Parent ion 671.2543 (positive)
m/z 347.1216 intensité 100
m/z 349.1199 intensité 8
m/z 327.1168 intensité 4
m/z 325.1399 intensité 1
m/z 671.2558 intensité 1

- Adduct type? [2M+Na]+
- exact_mass_neutral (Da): 324.1319
- Which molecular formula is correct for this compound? C13H22F2N2O3S
- Instrument: Bruker timsTOF Pro 2
- Which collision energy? stepped 20/40/60 eV
- CCS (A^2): 239.0
